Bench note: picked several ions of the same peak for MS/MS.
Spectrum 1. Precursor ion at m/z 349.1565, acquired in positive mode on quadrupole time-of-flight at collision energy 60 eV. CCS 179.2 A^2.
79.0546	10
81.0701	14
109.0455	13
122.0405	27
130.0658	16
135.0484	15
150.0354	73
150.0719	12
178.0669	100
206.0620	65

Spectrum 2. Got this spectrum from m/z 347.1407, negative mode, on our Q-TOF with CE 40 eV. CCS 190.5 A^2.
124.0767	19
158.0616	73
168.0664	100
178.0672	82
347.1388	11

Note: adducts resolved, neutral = 348.1492 from 349.1565 as [M+H]+; 348.1480 from 347.1407 as [M-H]-.
Formula	C18H21FN2O4
Fragments	from the [M+H]+ precursor, 206.0620 C11H9FNO2+, 178.0669 C10H9FNO+, 150.0354 C8H5FNO+, 135.0484 C8H6FN+, 122.0405 C7H5FN+
Smiles	O=C(NC1CCC(C(=O)O)CC1)c1cc(N2CCCC2=O)ccc1F
